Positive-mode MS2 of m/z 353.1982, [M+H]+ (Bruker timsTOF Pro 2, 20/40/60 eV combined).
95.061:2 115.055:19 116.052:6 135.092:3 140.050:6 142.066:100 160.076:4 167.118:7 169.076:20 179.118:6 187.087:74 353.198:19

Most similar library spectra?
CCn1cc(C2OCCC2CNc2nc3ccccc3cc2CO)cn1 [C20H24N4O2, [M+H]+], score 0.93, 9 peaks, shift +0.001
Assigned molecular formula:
C20H24N4O2
Precursor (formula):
C20H25N4O2+
Peak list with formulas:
187.087 C11H11N2O+; 179.118 C10H15N2O+; 169.076 C11H9N2+; 167.118 C9H15N2O+; 160.076 C10H10NO+; 142.066 C10H8N+; 140.050 C10H6N+; 116.052 C8H6N+
Any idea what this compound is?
[2-({[(2R,3S)-2-(1-methyl-1H-pyrazol-4-yl)oxan-3-yl]methyl}amino)quinolin-3-yl]methanol
Propose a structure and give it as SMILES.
n1cc(C2OCCCC2CNc2nc3ccccc3cc2CO)cn1C
